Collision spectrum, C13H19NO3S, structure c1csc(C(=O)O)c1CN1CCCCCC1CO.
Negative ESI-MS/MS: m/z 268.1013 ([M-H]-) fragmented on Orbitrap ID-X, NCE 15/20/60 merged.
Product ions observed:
m/z, 相対強度, 帰属
224.1109, 100, C12H18NOS-
268.1007, 23, C13H18NO3S-
111.0150, 16, C5H5NS-
206.1003, 14, C12H16NS-
82.9961, 12, C4H3S-
194.1003, 8, C11H16NS-
81.0705, 5, C6H9-
112.0222, 4, C5H6NS-
123.0151, 3, C6H5NS-
